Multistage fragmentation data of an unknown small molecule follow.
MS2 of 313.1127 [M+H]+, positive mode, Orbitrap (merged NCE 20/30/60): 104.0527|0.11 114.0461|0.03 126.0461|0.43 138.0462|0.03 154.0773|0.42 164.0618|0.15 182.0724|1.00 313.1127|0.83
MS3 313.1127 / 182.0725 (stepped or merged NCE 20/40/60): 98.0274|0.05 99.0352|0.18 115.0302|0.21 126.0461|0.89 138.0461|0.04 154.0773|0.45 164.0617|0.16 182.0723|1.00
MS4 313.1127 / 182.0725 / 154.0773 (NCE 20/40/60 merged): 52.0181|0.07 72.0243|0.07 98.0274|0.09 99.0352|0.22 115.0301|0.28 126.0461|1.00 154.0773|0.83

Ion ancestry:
C13H18FN4O2S+, minus C5H9NOS gives C8H9FN3O+, minus CO gives C7H9FN3+
Molecular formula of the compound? C13H17FN4O2S. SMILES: C1CSCCN1C(=O)C1CN(c2ncc(F)cn2)CCO1.
